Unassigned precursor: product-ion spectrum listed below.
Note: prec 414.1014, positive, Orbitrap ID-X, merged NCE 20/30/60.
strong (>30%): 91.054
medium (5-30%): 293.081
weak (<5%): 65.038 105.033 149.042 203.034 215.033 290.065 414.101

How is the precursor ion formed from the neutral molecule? [M+H]+. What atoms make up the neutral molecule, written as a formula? C21H19NO6S. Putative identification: EiM07-29661. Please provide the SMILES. O=C(Cc1cc(=O)oc2cc(O)ccc12)NC(CSCc1ccccc1)C(=O)O.
